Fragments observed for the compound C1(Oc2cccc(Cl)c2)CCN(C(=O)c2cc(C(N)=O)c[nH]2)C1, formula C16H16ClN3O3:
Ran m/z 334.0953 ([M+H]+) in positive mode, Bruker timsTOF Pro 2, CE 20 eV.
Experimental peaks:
                 mz RelativeIntensity %          Annotation
===========================================================
             70.066                   7              C4H8N+
            137.035                  22           C6H5N2O2+
            198.069                 100         C10H13ClNO+
            224.048                  20        C11H11ClNO2+
            291.090                  11       C15H16ClN2O2+
            317.069                   6       C16H14ClN2O3+
            334.096                  69       C16H17ClN3O3+
